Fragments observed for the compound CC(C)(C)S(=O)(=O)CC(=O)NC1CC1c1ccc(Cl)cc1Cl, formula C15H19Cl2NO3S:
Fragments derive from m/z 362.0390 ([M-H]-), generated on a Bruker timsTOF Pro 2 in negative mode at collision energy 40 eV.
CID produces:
30-100%: m/z 78.9853 [CH3O2S-]	161.0278 [C6H9O3S-]
5-30%: m/z 135.0496 [C5H11O2S-]	158.9775 [C7H5Cl2-]
0-5%: m/z 63.9607 [O2S-]	164.0316
Ion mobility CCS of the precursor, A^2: 209.4
